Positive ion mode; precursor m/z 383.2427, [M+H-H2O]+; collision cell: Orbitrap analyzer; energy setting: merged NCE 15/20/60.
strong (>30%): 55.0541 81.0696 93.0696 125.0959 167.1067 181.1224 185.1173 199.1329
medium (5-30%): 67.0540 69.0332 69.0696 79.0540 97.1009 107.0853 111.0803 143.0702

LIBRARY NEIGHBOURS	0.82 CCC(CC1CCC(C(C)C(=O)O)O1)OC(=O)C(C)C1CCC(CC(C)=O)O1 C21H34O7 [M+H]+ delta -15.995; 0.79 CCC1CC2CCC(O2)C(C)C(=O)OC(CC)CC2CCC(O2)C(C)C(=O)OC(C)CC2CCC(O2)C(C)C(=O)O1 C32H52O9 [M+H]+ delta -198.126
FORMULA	C21H36O7
NP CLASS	Polyketides > Polyethers > Macrotetrolides
NAME	Bonactin
SMILES	CCC(O)CC1CCC(C(C)C(=O)OC(C)CC2CCC(C(C)C(=O)O)O2)O1
MAIN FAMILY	Streptomycetaceae
